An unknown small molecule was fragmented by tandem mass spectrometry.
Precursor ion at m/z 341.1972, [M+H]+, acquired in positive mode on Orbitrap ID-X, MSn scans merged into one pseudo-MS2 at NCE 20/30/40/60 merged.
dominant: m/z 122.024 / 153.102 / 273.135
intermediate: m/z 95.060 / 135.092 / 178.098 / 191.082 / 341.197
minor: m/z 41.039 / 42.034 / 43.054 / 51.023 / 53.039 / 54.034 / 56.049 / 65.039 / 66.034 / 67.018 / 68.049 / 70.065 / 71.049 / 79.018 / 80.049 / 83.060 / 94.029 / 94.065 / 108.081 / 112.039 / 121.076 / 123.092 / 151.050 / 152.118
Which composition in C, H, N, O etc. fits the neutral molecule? C19H24N4O2. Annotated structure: Cc1cnn(CC2CN(C(=O)c3ccc(OC4CCCC4)nc3)C2)c1. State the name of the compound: 2-(cyclopentyloxy)-5-{3-[(4-methyl-1H-pyrazol-1-yl)methyl]azetidine-1-carbonyl}pyridine.
